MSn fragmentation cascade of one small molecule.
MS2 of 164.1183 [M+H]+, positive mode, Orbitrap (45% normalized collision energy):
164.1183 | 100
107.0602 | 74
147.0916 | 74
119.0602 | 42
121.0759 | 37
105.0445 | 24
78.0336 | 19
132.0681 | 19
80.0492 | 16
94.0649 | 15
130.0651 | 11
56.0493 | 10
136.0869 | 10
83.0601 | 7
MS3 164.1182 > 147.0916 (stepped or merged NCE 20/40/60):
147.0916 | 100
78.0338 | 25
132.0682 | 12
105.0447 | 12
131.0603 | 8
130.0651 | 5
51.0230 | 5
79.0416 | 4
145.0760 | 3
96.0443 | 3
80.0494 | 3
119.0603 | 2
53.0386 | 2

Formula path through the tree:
C9H14N3+ -(H3N)-> C9H11N2+
Q: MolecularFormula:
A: C9H13N3
Q: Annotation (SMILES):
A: NC1CCN(c2cccnc2)C1
